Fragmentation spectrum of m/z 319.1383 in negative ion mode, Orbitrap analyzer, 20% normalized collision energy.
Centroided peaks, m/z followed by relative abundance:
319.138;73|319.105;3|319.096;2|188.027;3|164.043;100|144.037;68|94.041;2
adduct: [M-H]-
formula: C13H19F3N4O2
smiles: CC1(C)CC(NC(=O)Nc2cnn(CC(F)(F)F)c2)CCO1
